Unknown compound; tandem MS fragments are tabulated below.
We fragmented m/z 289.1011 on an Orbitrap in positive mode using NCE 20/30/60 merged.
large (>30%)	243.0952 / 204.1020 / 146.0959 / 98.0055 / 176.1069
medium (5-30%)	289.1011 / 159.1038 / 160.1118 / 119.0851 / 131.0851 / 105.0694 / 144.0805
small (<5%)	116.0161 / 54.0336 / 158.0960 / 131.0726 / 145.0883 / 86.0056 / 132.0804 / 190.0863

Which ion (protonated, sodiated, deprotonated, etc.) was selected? [M+H]+. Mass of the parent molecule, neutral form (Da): 288.0932. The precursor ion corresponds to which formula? C15H17N2O2S+. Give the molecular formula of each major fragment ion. 243.0952 C14H15N2S+, 204.1020 C12H14NO2+, 176.1069 C11H14NO+, 160.1118 C11H14N+, 159.1038 C11H13N+, 146.0959 C10H12N+, 119.0851 C9H11+, 98.0055 C4H4NS+. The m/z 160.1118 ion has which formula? C11H14N+. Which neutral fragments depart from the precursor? CH2O2 (formic acid (or H2O + CO)) to 243.0952. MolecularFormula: C15H16N2O2S. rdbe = 9. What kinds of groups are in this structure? carboxylic acid; tertiary amine; benzene ring; thiazole. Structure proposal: Cc1cccc2c1CCN(Cc1nccs1)C2C(=O)O.
